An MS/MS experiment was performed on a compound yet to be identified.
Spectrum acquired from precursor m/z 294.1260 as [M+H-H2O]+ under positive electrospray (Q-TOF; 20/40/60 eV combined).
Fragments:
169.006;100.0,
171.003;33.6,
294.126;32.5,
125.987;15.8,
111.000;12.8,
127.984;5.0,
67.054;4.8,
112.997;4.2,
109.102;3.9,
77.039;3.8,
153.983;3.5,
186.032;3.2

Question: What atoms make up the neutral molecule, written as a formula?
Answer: C16H22ClNO3
Question: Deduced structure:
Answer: COc1cc(Cl)ccc1C(=O)NCC1(O)CCCCCC1
